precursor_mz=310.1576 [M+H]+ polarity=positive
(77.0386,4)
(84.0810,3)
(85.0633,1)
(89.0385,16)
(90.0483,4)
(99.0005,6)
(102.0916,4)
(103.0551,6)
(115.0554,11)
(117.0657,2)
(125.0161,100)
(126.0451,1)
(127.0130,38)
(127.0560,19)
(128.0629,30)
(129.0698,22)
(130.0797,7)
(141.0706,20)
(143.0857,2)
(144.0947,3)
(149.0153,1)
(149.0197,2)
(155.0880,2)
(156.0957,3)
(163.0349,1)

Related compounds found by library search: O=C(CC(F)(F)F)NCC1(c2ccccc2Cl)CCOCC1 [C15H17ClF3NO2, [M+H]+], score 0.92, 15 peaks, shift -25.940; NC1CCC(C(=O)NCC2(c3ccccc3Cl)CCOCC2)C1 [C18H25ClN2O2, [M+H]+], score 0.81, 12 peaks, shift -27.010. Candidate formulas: C17H24ClNO2 (+2.5 ppm), C10H18F3N7O (-7.0 ppm), C8H17F2N9O2 (+9.7 ppm); 28 CHNOPSFCl formulas within 10 ppm. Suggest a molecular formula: C17H24ClNO2. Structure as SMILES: CC(C)(C)C(=O)NCC1(c2ccc(Cl)cc2)CCOCC1. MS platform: Bruker timsTOF Pro 2. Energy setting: 60 eV. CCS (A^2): 174.0.
